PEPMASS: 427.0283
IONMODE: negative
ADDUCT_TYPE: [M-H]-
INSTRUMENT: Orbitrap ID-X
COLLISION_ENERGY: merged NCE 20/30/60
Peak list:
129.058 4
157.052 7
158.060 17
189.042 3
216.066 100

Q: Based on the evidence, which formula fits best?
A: C20H17BrN2O4
Q: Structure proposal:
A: COC(=O)c1cc(OCC(=O)Nc2ccc(Br)cc2)c2cc(C)ccc2n1
